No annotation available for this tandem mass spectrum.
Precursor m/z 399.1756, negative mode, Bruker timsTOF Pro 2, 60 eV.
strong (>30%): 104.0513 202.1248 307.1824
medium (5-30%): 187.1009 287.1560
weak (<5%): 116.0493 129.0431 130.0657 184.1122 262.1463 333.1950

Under [M-H]-, neutral M equals 399.1756 + 1.0073 = 400.1829 Da.
Mass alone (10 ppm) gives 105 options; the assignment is C22H28N2O3S, error +2.0 ppm, RDBE 10.
Given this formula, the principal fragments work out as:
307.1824 C20H23N2O-, loss of C2H4O2S
287.1560 C20H19N2-, loss of C2H8O3S
202.1248 C13H16NO-, loss of C9H11NO2S
187.1009 C12H13NO-, loss of C10H14NO2S
184.1122 C13H14N-, loss of C9H13NO3S
104.0513 C7H6N-, loss of C15H21NO3S
Substructure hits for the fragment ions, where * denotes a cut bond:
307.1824 *CN(*)c1ccc(C(=O)Nc2c(C(C)C)cccc2C(C)C)cc1
202.1248 *C(=O)Nc1c(C(C)C)cccc1C(C)C
Confirmed: CC(C)c1cccc(C(C)C)c1NC(=O)c1ccc(N2CCCS2(=O)=O)cc1 (C22H28N2O3S).
